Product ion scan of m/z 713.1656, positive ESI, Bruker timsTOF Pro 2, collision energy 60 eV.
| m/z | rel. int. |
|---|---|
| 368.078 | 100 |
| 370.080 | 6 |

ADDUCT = [2M+Na]+
FORMULA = C17H16ClN3O3
PRECURSOR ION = C34H32Cl2N6NaO6+
